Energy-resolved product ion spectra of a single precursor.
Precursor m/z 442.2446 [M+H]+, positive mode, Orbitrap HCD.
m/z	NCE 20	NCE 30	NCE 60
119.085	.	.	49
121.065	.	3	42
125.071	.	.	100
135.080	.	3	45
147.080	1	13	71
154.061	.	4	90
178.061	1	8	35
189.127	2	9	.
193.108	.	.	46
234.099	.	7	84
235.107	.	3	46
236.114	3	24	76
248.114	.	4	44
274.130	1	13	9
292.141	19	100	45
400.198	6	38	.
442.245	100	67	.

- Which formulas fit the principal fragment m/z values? 400.198 C20H26N5O4+; 292.141 C13H18N5O3+; 274.130 C13H16N5O2+; 248.114 C11H14N5O2+; 236.114 C10H14N5O2+; 234.099 C10H12N5O2+; 147.080 C10H11O+; 135.080 C9H11O+
- Anyone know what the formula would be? C23H31N5O4
- Can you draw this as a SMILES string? C(O)(COc1cc(C)ccc1C(C)C)Cn1c(N2CCCC2)nc2c1c(=O)[nH]c(=O)n2C
